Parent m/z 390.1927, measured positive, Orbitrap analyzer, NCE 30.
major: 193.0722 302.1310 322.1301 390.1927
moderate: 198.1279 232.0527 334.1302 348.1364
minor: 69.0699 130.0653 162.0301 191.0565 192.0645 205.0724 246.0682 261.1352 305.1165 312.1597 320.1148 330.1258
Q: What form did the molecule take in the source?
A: [M+H]+
Q: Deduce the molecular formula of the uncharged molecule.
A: C22H23N5O2
Q: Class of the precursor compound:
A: Organoheterocyclic compounds > Indoles and derivatives > Pyrroloindoles
Q: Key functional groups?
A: lactam; aniline nitrogen; benzene ring; piperazine; pyrrolidine; imidazole
Q: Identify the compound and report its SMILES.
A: c1(C=C2NC(=O)C3CC4(C(C)(C)C=C)c5ccccc5NC4N3C2=O)cnc[nH]1
Q: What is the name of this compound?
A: Roquefortine C
Q: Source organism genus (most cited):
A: Penicillium
